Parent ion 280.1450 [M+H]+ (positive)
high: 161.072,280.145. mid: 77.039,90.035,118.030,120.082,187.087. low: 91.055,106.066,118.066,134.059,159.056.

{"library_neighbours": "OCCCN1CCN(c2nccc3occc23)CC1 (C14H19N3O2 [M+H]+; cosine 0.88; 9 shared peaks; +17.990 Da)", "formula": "C17H17N3O", "precursor_ion": "C17H18N3O+", "fragments": "187.087 C11H11N2O+, 161.072 C9H9N2O+, 159.056 C9H7N2O+, 120.082 C8H10N+, 118.066 C8H8N+, 118.030 C7H4NO+, 90.035 C6H4N+, 77.039 C6H5+", "groups": "aniline nitrogen, benzene ring, pyridine, piperazine, furan", "smiles": "c1ccc(N2CCN(c3nccc4occc34)CC2)cc1", "instrument": "Bruker timsTOF Pro 2", "collision_energy": "20/40/60 eV combined", "ccs": "166.0"}
